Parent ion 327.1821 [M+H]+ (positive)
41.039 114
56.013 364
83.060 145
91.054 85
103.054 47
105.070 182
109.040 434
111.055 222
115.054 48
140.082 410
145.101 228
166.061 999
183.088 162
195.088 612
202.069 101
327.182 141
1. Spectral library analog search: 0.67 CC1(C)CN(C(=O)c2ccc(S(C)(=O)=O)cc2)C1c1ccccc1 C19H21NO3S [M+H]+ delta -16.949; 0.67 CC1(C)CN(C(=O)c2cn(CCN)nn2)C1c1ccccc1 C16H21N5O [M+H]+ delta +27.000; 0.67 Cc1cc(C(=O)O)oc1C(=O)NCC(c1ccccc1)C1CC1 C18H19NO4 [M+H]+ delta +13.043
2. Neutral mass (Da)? 326.1743
3. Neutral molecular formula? C18H22N4O2
4. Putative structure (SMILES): CC1(C)CN(C(=O)NCc2nc(C3CC3)no2)C1c1ccccc1
5. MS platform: Orbitrap ID-X, MSn scans merged into one pseudo-MS2
6. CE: stepped or merged NCE 15/20/30/40/60
